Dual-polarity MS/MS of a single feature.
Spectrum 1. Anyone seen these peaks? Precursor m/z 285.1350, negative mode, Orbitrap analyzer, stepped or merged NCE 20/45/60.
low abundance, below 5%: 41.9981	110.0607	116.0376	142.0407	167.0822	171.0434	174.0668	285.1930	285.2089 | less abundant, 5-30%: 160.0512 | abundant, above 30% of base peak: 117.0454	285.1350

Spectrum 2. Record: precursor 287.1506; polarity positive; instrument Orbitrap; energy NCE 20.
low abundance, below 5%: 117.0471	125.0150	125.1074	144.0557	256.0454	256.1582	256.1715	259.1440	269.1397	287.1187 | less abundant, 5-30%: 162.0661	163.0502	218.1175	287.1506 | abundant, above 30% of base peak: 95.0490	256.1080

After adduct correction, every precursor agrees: 286.1423 from 285.1350 as [M-H]-; 286.1433 from 287.1506 as [M+H]+.
What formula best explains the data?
C15H18N4O2
Assign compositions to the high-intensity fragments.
from the [M-H]- precursor, 160.0512 C8H6N3O-, 117.0454 C7H5N2-, 41.9981 CNO-
Resolved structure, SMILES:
CNC(=O)C1CCCC1NC(=O)c1ccc2[nH]ccc2n1
